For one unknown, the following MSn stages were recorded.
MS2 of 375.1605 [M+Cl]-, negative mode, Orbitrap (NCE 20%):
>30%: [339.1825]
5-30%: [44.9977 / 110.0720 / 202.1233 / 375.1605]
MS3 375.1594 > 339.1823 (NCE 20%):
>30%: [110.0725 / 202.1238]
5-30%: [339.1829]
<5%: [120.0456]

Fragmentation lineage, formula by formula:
C19H24ClN4O2- -(ClH)-> C19H23N4O2-
Q: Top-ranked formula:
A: C19H24N4O2
Q: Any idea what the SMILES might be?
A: Cc1cc(NC(=O)NC2CC3(CCCC3)Oc3ccccc32)n(C)n1
